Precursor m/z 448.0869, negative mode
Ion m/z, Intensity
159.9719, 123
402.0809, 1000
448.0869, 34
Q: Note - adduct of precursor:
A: [M+HCOO]-
Q: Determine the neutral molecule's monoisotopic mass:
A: 403.0888
Q: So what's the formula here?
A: C17H23Cl2N3O2S
Q: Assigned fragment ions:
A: 402.0809 C17H22Cl2N3O2S-; 159.9719 C6H4Cl2N-
Q: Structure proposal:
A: O=C(NCC1(N2CCOCC2)CCSCC1)Nc1ccc(Cl)c(Cl)c1
Q: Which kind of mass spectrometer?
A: Orbitrap ID-X
Q: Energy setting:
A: 15% (normalized)
